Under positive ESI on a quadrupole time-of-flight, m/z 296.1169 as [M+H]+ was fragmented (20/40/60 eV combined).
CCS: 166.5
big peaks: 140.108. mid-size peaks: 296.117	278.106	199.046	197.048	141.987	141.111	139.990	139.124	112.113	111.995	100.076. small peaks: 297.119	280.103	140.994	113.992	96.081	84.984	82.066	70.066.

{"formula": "C14H18ClN3O2", "smiles": "CC(CNC(=O)c1ccncc1Cl)N1CCCCC1=O"}
